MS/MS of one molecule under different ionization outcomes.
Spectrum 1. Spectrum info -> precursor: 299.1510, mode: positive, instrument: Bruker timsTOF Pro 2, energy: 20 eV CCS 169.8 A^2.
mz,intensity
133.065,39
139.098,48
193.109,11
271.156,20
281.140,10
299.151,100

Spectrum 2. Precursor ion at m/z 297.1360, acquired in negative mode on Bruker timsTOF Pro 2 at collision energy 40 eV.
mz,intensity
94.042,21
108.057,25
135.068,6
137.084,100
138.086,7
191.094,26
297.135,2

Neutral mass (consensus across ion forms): 298.1437 from 299.1510 as [M+H]+; 298.1433 from 297.1360 as [M-H]-
Which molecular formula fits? C16H18N4O2. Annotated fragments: from the [M-H]- precursor, 191.094 C9H11N4O-, 137.084 C6H9N4-, 135.068 C6H7N4-, 108.057 C5H6N3-, 94.042 C4H4N3-. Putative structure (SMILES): O=C(C1CCc2ccccc2O1)N1CCC(c2nnc[nH]2)C1.
